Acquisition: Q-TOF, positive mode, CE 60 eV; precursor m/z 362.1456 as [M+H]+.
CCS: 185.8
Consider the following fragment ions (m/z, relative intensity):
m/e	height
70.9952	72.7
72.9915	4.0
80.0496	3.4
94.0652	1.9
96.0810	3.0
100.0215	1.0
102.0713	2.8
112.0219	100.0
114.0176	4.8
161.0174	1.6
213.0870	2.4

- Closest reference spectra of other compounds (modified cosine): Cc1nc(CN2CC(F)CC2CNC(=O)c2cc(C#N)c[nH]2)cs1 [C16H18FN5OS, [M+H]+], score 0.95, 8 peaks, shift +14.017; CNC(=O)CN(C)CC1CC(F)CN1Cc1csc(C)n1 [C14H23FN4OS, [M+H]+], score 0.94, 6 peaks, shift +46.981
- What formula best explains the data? C17H20FN5OS
- MS2 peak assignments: 112.0219 C5H6NS+, 80.0496 C5H6N+
- Structure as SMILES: Cc1nc(CN2CC(F)CC2CN(C)C(=O)c2cc(C#N)c[nH]2)cs1
